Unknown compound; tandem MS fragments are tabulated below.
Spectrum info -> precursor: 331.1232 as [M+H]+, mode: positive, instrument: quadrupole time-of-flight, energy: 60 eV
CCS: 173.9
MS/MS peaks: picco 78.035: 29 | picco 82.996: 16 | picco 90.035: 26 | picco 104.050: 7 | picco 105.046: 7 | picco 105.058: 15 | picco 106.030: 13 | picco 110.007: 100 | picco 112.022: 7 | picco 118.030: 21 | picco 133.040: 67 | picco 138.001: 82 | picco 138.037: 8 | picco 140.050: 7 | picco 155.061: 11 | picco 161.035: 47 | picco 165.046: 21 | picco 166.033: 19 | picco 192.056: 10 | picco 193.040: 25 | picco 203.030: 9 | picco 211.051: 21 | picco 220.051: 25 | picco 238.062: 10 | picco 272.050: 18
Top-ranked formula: C16H18N4O2S. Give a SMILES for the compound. CCSc1ccc(C(=O)Nc2cccc(NC(=O)NC)c2)cn1. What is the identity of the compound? 6-(ethylsulfanyl)-N-{3-[(methylcarbamoyl)amino]phenyl}pyridine-3-carboxamide.
